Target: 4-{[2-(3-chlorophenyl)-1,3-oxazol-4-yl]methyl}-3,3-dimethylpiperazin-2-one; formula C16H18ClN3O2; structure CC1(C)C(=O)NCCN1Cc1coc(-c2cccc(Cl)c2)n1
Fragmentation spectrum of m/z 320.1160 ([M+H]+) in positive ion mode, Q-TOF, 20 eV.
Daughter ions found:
        m/z Intensity %         Ion
-----------------------------------
   192.0215          43  C10H7ClNO+
   235.0641          14 C12H12ClN2O+
   292.1214         100 C15H19ClN3O+
   320.1171          35 C16H19ClN3O2+
